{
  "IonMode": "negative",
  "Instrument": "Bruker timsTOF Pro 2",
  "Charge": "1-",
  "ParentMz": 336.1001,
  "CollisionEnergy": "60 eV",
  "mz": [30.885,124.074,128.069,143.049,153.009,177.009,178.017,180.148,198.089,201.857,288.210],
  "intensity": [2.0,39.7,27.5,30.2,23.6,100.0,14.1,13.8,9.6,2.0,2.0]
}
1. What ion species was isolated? [M-H]-
2. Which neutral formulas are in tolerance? C19H11N7 (-0.6 ppm), C11H21ClN5O3P (+1.0 ppm), C17H20ClNO4 (-2.1 ppm); 68 CHNOPSFCl formulas within 10 ppm
3. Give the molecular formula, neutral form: C17H20ClNO4
4. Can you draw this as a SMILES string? O=C(O)CN(C(=O)C1CC1c1cccc(Cl)c1)C1CCOCC1
5. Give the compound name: 2-{1-[2-(3-chlorophenyl)cyclopropyl]-N-(oxan-4-yl)formamido}acetic acid
